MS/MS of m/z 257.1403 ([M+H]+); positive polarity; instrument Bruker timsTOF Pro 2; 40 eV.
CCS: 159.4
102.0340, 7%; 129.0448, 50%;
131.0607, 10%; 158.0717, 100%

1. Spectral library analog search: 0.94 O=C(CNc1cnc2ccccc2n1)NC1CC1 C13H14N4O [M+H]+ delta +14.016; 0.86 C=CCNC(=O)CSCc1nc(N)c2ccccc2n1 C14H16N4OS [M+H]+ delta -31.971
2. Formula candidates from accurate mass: C14H16N4O (+2.4 ppm), C14H24S2 (+4.2 ppm), C9H22FN2O3P (-8.5 ppm); 14 CHNOPSFCl formulas within 10 ppm
3. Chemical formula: C14H16N4O
4. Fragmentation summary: 158.0717 C9H8N3+; 131.0607 C8H7N2+; 129.0448 C8H5N2+
5. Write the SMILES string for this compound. O=C(CNc1cnc2ccccc2n1)N1CCCC1
